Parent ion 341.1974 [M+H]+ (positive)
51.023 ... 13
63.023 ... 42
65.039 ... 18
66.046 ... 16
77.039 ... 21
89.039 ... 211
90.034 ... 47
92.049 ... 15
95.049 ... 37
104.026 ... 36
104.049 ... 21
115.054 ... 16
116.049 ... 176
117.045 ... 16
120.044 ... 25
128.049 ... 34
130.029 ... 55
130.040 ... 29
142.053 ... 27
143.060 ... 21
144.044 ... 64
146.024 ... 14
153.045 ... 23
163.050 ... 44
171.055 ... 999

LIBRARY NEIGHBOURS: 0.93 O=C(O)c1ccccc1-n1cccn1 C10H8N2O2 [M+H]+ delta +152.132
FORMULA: C19H24N4O2
FRAGMENTS: 171.055 C10H7N2O+, 116.049 C8H6N+, 89.039 C7H5+
SMILES: CC(C)(C)C(=O)N1CCN(C(=O)c2ccccc2-n2cccn2)CC1
INSTRUMENT: Orbitrap ID-X, MSn scans merged into one pseudo-MS2
COLLISION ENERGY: NCE 15/20/30/40/60 merged
